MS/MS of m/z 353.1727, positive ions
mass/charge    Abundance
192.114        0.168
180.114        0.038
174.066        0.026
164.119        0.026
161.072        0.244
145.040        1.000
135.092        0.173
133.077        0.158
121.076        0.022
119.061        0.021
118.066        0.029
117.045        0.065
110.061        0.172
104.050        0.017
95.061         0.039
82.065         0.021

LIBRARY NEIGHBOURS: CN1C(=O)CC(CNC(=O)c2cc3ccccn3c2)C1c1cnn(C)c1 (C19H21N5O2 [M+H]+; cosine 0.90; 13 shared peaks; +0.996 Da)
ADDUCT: [M+H]+
CANDIDATE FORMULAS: C18H20N6O2 (+1.8 ppm), C10H25ClN10S (-5.3 ppm), C12H24F4N2O5 (+9.3 ppm); 58 CHNOPSFCl formulas within 10 ppm
FORMULA: C18H20N6O2
FRAGMENTS: 192.114 C10H14N3O+; 161.072 C9H9N2O+; 145.040 C8H5N2O+; 135.092 C8H11N2+; 110.061 C6H8NO+
RDBE: 12
SMILES: CN1C(=O)CC(CNC(=O)c2cccc3[nH]cnc23)C1c1cnn(C)c1
INSTRUMENT: Bruker timsTOF Pro 2
COLLISION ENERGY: 40 eV
CCS: 185.0
